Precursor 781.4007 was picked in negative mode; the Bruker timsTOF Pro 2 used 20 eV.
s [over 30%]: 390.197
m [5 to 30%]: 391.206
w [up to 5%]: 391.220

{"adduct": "[2M-H]-", "neutral_mass": "391.2042", "formula": "C19H29N5O2S", "fragments": "390.197 C19H28N5O2S-"}
